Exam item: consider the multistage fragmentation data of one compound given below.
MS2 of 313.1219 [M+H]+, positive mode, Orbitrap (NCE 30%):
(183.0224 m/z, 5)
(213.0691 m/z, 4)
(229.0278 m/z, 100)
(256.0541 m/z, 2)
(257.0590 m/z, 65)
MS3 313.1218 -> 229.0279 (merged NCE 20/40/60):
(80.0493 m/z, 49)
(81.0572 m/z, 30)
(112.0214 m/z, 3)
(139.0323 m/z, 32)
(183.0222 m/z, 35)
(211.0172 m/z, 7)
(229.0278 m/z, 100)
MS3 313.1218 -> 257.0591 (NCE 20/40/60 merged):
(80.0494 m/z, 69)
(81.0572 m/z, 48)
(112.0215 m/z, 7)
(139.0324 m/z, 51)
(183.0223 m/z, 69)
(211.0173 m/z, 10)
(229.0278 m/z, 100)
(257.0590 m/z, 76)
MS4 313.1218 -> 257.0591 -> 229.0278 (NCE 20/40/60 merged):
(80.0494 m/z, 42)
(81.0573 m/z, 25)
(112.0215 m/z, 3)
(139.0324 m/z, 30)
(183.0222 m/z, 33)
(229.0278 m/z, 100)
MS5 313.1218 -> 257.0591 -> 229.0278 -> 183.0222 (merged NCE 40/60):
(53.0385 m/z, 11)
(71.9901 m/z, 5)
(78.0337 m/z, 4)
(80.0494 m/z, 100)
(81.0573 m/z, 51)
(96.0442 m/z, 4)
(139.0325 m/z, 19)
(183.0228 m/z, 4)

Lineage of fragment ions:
C14H21N2O4S+ -(C6H12)-> C8H9N2O4S+
C14H21N2O4S+ -(C4H8)-> C10H13N2O4S+ -(C2H4)-> C8H9N2O4S+ -(CH2O2)-> C7H7N2O2S+
1. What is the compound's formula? C14H20N2O4S
2. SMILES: CCOC(=O)c1nc2c(s1)CN(C(=O)OC(C)(C)C)CC2
